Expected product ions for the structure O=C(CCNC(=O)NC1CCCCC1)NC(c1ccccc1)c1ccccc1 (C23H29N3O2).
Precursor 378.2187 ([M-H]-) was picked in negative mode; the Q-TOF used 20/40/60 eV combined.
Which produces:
s (30-100%) at m/z 253.1354.
m (5-30%) at m/z 224.1088; 236.1088; 102.0359.
w (0-5%) at m/z 208.0760; 378.2168.
CCS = 199.0
